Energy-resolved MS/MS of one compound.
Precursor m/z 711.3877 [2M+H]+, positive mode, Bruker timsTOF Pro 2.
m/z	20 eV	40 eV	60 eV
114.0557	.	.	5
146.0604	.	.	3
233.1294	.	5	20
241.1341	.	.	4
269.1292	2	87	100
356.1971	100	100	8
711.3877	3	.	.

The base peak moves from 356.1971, C20H26N3O3+, at the lowest energy to 269.1292, C16H17N2O2+, at the highest.
Peak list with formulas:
356.1971 C20H26N3O3+, 269.1292 C16H17N2O2+, 233.1294 C13H17N2O2+
Candidate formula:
C20H25N3O3
In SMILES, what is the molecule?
Cc1c(NCc2noc3c2CCCC3)cccc1C(=O)N1CCOCC1
